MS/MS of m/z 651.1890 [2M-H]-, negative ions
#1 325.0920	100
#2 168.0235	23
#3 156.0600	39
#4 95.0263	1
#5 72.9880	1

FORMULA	C12H18N6OS2
FRAGMENTS	168.0235 C6H6N3OS-, 156.0600 C6H10N3S-
SMILES	CNc1nc(CNC(=O)Nc2nnc(C(C)(C)C)s2)cs1
INSTRUMENT	Bruker timsTOF Pro 2
COLLISION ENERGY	stepped 20/40/60 eV
CCS	236.8
